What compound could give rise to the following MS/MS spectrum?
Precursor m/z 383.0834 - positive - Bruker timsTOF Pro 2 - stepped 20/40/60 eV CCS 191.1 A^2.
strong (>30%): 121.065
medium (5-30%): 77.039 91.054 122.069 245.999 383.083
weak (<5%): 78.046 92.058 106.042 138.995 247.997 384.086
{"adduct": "[M+H]+", "formula": "C17H19ClN2O4S", "smiles": "COc1cccc(CNC(=O)c2cc(S(=O)(=O)N(C)C)ccc2Cl)c1"}
